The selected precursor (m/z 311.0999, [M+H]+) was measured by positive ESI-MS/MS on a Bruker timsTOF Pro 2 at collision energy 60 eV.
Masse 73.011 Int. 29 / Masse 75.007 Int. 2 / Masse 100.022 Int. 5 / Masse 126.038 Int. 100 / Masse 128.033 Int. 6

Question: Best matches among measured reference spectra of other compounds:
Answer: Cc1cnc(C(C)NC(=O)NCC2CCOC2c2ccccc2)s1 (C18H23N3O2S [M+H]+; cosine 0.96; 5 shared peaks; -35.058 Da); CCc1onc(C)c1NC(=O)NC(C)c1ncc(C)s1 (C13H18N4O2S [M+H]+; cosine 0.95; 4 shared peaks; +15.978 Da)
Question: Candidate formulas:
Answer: C7H17F3N4O4S (+1.2 ppm), C13H18N4OS2 (+1.4 ppm), C10H16F2N4O3S (+4.9 ppm), C13H21ClFO3P (+8.2 ppm); 59 CHNOPSFCl formulas within 10 ppm
Question: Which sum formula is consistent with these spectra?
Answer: C13H18N4OS2
Question: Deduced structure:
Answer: n1c(C)csc1C(C)NC(=O)NC(C)c1nc(C)cs1
